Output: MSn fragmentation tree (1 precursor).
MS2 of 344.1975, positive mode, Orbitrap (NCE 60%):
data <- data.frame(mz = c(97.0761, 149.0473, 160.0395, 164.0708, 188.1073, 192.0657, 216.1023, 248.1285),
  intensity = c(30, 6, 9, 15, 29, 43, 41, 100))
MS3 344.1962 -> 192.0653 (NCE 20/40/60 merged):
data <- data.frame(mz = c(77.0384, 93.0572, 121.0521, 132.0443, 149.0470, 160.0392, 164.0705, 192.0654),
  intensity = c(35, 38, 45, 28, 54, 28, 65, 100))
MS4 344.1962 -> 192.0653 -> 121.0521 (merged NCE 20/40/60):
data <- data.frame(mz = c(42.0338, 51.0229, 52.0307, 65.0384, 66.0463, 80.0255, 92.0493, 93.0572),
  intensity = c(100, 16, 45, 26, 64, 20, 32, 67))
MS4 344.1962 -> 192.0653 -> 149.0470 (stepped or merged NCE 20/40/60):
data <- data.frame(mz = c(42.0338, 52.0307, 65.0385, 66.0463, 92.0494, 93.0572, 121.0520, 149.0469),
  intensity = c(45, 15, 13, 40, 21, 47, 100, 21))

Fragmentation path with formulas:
C19H26N3O3+ -(C9H16N2)-> C10H10NO3+ -(C3H3O2)-> C7H7NO+
C19H26N3O3+ -(C9H16N2)-> C10H10NO3+ -(C2H3O)-> C8H7NO2+
Which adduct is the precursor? [M+H]+. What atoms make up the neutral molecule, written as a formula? C19H25N3O3. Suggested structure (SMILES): COC(=O)C1=C(C)NC2=C(C(=O)CC(C)(C)C2)C1c1cnn(C)c1C. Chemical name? methyl 4-(1,5-dimethyl-1H-pyrazol-4-yl)-2,7,7-trimethyl-5-oxo-1,4,5,6,7,8-hexahydro-3-quinolinecarboxylate.
